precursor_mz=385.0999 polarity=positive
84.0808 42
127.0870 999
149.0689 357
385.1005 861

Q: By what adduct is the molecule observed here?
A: [M+Na]+
Q: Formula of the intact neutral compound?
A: C18H19FN2O3S
Q: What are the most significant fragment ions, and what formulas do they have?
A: 149.0689 C6H10N2NaO+, 127.0870 C6H11N2O+, 84.0808 C5H10N+
Q: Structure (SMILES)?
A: Cc1cc(C(=O)NCCCN2CCOC2=O)sc1-c1ccc(F)cc1
Q: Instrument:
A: Bruker timsTOF Pro 2
Q: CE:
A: stepped 20/40/60 eV
Q: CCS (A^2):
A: 199.9
